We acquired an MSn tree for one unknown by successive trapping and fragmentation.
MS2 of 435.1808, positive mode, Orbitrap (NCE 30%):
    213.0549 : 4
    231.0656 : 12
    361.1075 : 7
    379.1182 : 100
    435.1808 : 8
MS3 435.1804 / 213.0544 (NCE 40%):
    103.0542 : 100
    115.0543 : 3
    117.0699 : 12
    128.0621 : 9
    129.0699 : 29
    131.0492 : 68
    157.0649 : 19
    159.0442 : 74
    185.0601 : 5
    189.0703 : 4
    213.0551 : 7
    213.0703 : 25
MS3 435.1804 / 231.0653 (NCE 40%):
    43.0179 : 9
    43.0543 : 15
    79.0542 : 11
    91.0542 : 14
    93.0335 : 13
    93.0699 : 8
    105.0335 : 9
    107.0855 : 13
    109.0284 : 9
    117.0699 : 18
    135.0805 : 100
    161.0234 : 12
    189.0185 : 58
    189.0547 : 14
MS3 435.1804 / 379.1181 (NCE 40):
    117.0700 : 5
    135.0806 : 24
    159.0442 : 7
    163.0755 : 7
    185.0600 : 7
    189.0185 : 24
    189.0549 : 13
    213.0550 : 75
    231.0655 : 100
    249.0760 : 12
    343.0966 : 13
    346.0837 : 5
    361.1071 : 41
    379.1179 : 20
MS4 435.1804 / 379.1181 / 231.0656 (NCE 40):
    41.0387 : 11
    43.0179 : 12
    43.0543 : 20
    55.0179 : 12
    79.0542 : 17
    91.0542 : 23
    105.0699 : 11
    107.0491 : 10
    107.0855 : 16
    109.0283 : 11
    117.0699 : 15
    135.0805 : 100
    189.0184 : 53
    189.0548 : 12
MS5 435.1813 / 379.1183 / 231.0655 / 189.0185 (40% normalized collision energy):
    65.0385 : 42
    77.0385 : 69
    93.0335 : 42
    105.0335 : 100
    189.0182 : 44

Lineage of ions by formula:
C26H27O6+, minus C13H18O3 gives C13H9O3+
C26H27O6+, minus C4H8 gives C22H19O6+
ADDUCT: [M+H]+
FORMULA: C26H26O6
SMILES: COc1cc(O)ccc1-c1coc2c(CC=C(C)C)c3c(c(O)c2c1=O)C=CC(C)(C)O3
